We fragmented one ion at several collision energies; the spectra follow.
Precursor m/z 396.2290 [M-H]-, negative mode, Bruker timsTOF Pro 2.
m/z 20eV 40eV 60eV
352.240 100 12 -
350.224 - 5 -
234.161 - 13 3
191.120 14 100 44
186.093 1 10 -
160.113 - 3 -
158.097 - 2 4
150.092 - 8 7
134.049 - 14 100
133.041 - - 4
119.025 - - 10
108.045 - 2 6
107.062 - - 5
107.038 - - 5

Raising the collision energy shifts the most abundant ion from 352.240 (C22H30N3O-) to 134.049 (C7H6N2O-).
{"fragments": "352.240 C22H30N3O-; 234.161 C13H20N3O-; 191.120 C11H15N2O-; 134.049 C7H6N2O-", "formula": "C23H31N3O3", "name": "1-{2-[3,5-dimethyl-1-(2-methylpropyl)-1H-pyrazol-4-yl]acetyl}-4-phenylpiperidine-4-carboxylic acid", "smiles": "O=C(Cc1c(C)nn(CC(C)C)c1C)N1CCC(C(=O)O)(c2ccccc2)CC1"}
